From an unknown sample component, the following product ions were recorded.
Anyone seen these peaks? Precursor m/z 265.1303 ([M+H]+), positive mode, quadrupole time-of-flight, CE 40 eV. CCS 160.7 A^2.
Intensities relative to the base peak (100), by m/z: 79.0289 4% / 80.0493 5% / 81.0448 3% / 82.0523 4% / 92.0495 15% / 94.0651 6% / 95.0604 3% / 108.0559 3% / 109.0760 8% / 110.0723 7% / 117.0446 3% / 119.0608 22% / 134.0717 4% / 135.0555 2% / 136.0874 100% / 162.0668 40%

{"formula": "C12H16N4O3", "smiles": "O=C(NCC1COCO1)Nc1ccc(C2CC2)nn1", "name": "1-(6-cyclopropylpyridazin-3-yl)-3-[(1,3-dioxolan-4-yl)methyl]urea"}
